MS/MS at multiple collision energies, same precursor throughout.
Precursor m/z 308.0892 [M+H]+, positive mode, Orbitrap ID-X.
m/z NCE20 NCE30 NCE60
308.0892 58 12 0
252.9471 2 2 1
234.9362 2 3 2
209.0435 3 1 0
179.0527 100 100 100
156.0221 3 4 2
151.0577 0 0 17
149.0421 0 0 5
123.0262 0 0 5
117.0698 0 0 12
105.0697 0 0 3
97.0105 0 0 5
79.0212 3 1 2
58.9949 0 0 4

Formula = C14H17N3OS2
Smiles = CCc1nnc(NC(=O)c2csc3c2CCC(C)C3)s1
